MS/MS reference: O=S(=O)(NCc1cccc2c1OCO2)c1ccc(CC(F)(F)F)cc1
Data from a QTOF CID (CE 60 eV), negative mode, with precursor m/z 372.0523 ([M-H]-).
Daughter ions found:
65.0038:4 / 68.9965:4 / 91.0194:99 / 93.0349:21 / 119.0297:12 / 121.0288:34 / 122.0374:3 / 132.0250:3 / 134.0204:10 / 135.0251:9 / 139.0364:19 / 154.0235:6 / 155.0313:5 / 159.0426:100 / 174.0521:2 / 175.0373:9 / 182.9922:10 / 202.9984:3 / 223.0038:6 / 238.0161:3
CCS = 183.0
